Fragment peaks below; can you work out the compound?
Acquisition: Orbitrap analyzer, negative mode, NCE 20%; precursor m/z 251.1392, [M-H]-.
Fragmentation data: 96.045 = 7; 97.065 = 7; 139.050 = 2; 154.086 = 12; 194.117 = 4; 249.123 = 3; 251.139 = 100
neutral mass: 252.1474
precursor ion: C13H19N2O3-
fragments: 154.086 C8H12NO2-; 97.065 C6H9O-; 96.045 C5H6NO-
formula: C13H20N2O3
rdbe: 5
groups: amide; alcohol
smiles: Cc1noc(C)c1C(=O)NCC1(CO)CCCC1
